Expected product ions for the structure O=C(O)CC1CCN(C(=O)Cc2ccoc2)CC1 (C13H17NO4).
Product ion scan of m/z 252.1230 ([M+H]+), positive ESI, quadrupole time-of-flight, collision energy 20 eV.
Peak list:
# STRONG (30-100%)
144.103, 252.124
# MEDIUM (5-30%)
126.093, 152.072, 170.082
# WEAK (0-5%)
81.035, 82.066, 124.077, 128.072
